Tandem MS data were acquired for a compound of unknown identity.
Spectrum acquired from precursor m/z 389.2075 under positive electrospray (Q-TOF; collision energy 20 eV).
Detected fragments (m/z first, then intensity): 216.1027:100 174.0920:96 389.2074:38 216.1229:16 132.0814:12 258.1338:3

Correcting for [M+H]+, the parent compound comes out at 389.2075 - 1.0073 = 388.2002 Da.
A 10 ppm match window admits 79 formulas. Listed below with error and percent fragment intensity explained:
C14H28N8O3S -0.7 ppm, 100%
C21H28N2O5 +1.0 ppm, 100%
C22H24N6O -2.4 ppm, 100%
Tie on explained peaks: C21H28N2O5 vs C22H24N6O. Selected C21H28N2O5 at +1.0 ppm, RDBE 9.
Main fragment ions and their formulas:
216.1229 C10H18NO4+, loss of C11H11NO
216.1027 C13H14NO2+, loss of C8H15NO3
174.0920 C11H12NO+, loss of C10H17NO4
132.0814 C9H10N+, loss of C12H19NO5
Product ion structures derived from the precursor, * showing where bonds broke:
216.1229 *CC(=O)N1CCC(C(OC)C(=O)O)CC1
216.1027 *C(=O)CC1c2ccccc2CCN1C(C)=O
174.0920 *C1c2ccccc2CCN1C(C)=O
132.0814 *C1c2ccccc2CCN1*
Identified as C1CN(C(C)=O)C(CC(=O)N2CCC(C(OC)C(=O)O)CC2)c2ccccc21 (molecular formula C21H28N2O5).
